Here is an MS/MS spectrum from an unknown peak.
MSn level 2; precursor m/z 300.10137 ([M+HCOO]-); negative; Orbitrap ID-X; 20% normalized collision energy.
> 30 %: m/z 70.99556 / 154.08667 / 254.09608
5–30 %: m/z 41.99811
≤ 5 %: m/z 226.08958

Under [M+HCOO]-, neutral M equals 300.10137 - 44.9982 = 255.1032 Da.
Formula: C11H17N3O2S, -3.8 ppm, RDBE 5 (one of 9 candidates at 5 ppm).
Reading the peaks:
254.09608 C11H16N3O2S-, loss of formic acid from the adduct (CH2O2)
154.08667 C8H12NO2-, loss of C4H6N2O2S
41.99811 CNO-, loss of C11H18N2O3S; cyanate
The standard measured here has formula C11H17N3O2S and structure Cc1nnsc1C(=O)NCC1(O)CCCCC1.
